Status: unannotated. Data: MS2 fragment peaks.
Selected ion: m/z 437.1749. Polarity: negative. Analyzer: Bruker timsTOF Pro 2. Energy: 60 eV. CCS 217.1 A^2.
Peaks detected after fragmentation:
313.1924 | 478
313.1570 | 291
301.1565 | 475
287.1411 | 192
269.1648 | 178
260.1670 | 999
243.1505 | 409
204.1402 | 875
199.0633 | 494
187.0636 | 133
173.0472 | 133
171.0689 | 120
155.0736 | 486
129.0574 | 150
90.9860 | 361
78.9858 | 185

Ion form [M-H]-; neutral M computed as 437.1749 + 1.0073 = 438.1822.
Against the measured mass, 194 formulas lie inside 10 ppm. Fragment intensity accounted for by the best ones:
C15H29ClFN8O2P -0.4 ppm, 100%
C21H30N2O6S -0.6 ppm, 100%
C13H25F2N10O3P +1.1 ppm, 100%
C19H28Cl2N8 +1.8 ppm, 91%
Tie-break: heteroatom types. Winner C21H30N2O6S (-0.6 ppm, RDBE 8); runner-up C13H25F2N10O3P needs more element kinds.
Given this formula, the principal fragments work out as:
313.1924 C19H25N2O2-, loss of C2H4O4S
313.1570 C18H21N2O3-, loss of C3H8O3S
301.1565 C17H21N2O3-, loss of C4H8O3S
287.1411 C16H19N2O3-, loss of C5H10O3S
243.1505 C15H19N2O-, loss of C6H10O5S
204.1402 C13H18NO-, loss of C8H11NO5S
90.9860 C2H3O2S-, loss of C19H26N2O4
Bond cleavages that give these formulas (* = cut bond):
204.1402 *c1ccc(CN2CC(C)OC(C)C2)cc1
The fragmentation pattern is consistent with COC(=O)C1(NC(=O)c2ccc(CN3CC(C)OC(C)C3)cc2)CCS(=O)(=O)CC1, formula C21H30N2O6S.
